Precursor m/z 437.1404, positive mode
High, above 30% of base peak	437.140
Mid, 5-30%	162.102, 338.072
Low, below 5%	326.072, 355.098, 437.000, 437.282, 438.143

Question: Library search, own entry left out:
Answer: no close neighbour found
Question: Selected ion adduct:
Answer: [M+H]+
Question: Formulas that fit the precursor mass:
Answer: C10H22F6N6O4S (+0.9 ppm), C20H25ClN4O3S (-1.1 ppm), C22H26Cl2N2O3 (+2.5 ppm), C19H17FN10S (-2.6 ppm), C15H19F3N6O6 (+3.0 ppm); 128 CHNOPSFCl formulas within 5 ppm
Question: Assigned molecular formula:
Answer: C20H25ClN4O3S
Question: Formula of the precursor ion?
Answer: C20H26ClN4O3S+
Question: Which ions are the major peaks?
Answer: 338.072 C15H17ClN3O2S+, 326.072 C14H17ClN3O2S+, 162.102 C9H12N3+
Question: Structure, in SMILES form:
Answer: CCn1c(CNC(=O)C2CCC2)nc2c1CN(S(=O)(=O)c1ccc(Cl)cc1)CC2
Question: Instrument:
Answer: Orbitrap ID-X
Question: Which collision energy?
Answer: NCE 20
